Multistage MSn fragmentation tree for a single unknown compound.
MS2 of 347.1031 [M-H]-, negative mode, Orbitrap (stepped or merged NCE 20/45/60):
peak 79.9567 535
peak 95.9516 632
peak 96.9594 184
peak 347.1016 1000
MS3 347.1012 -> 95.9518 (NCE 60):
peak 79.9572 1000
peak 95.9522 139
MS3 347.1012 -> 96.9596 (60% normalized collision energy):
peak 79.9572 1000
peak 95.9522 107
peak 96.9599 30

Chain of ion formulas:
C12H19N4O6S- -(C12H19N4O2)-> O4S-
C12H19N4O6S- -(C12H18N4O2)-> HO4S-
Formula	C12H20N4O6S
Name	Relebactam
Smiles	O=C(NC1CCNCC1)C1CCC2CN1C(=O)N2OS(=O)(=O)O
